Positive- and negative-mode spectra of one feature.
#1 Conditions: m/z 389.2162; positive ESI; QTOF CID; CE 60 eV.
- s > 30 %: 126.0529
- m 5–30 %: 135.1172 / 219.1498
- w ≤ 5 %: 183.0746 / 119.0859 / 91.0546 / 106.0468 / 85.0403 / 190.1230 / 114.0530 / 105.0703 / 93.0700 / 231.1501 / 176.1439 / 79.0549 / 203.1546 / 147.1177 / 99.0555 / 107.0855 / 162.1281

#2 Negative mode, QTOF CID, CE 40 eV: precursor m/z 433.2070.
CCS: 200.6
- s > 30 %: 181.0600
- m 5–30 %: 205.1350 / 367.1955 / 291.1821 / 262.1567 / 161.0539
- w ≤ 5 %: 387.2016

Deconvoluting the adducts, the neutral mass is 388.2089 from 389.2162 as [M+H]+, 388.2088 from 433.2070 as [M+HCOO]-.
- Formula: C18H27F3N4O2
- Assigned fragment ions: from the [M+H]+ precursor, 183.0746 C6H10F3N2O+; 135.1172 C10H15+; 126.0529 C4H7F3N+; 119.0859 C9H11+; 106.0468 C4H6F2N+
- Structure, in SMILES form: NC1(CNC(=O)N2CC(=O)N(CCC(F)(F)F)C2)C2CC3CC(C2)CC1C3
